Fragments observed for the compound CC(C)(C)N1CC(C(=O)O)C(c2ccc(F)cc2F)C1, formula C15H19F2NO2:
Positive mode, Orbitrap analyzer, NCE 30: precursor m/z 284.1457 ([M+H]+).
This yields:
mass | 57.0698 | 181.0461 | 182.0777 | 210.0726 | 228.0832 | 284.1460
RA | 0.161 | 0.026 | 0.081 | 0.851 | 1.000 | 0.092
ion | C4H9+ | C10H7F2O+ | C10H10F2N+ | C11H10F2NO+ | C11H12F2NO2+ | C15H20F2NO2+
